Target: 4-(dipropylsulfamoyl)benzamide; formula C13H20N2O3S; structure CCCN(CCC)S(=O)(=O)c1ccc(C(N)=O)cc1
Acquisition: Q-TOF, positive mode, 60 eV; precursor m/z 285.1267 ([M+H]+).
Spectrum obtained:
65.0389	8
72.0809	30
74.0149	11
75.0229	85
77.0384	14
78.0469	4
92.0492	14
103.0179	100
105.0339	2
120.0445	4
121.0528	5
CCS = 163.0
